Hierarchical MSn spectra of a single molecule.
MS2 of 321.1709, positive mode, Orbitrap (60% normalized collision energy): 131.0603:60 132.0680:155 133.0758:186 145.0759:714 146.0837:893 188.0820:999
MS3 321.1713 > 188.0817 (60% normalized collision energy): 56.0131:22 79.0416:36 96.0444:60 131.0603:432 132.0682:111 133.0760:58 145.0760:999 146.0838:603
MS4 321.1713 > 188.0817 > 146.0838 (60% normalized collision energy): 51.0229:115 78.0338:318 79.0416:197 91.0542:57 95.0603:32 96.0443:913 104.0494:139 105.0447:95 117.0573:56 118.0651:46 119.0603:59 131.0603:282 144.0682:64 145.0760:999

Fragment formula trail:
C19H21N4O+ -(C9H11N)-> C10H10N3O+ -(CNO)-> C9H10N2+
1. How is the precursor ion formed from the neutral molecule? [M+H]+
2. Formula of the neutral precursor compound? C19H20N4O
3. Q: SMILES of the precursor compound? c1cccc2c1C(CNC(=O)NCc1c(C)nc3ccccn13)C2
